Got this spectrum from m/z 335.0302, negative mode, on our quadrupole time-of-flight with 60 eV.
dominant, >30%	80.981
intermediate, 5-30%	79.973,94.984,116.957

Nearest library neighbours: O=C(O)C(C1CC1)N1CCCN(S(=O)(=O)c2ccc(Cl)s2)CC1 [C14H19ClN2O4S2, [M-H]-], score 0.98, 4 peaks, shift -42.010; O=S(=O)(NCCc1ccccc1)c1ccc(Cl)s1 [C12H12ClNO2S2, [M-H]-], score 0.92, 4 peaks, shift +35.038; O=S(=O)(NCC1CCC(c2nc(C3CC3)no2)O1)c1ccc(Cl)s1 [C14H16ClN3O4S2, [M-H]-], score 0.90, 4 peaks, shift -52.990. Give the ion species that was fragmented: [M-H]-. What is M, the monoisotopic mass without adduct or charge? 336.0369. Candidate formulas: C12H17ClN2O3S2 (+1.7 ppm), C20H7F3O2 (-7.0 ppm), C10H6ClFN10O (-7.1 ppm), C9H16F3N2O2PS2 (+9.5 ppm); 125 CHNOPSFCl formulas within 10 ppm. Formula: C12H17ClN2O3S2. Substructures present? amide; sulfonamide; piperidine; thiophene; aryl chloride. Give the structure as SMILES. CC(=O)N1CCC(CNS(=O)(=O)c2ccc(Cl)s2)CC1.
